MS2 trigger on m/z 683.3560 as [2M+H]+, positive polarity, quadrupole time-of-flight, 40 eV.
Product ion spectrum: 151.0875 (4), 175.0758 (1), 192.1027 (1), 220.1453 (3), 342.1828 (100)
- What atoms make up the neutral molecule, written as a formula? C19H23N3O3
- formula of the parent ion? C38H47N6O6+
- Assign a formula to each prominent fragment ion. 342.1828 C19H24N3O3+; 220.1453 C12H18N3O+; 151.0875 C8H11N2O+
- Detected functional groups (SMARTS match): amide, benzene ring, pyrrolidine, pyrazole
- Molecular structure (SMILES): Cc1n[nH]c(C)c1CCC(=O)N1CCCC1c1ccc2c(c1)OCO2
